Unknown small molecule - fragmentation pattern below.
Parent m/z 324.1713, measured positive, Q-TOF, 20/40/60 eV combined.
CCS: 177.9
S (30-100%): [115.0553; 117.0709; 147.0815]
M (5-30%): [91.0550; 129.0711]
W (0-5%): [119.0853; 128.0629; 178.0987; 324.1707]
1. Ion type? [M+H]+
2. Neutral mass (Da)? 323.1634
3. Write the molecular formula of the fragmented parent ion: C19H22N3O2+
4. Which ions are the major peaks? 147.0815 C10H11O+, 117.0709 C9H9+, 115.0553 C9H7+
5. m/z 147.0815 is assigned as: C10H11O+
6. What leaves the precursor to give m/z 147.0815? C9H11N3O
7. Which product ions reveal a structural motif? 91.0550 = benzyl/tropylium
8. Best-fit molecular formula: C19H21N3O2
9. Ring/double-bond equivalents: 11
10. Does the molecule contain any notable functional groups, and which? nitrile, benzene ring
11. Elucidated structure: C(#N)c1c(CC)c(CC)nn(Cc2cccc3c2CCOC3)c1=O
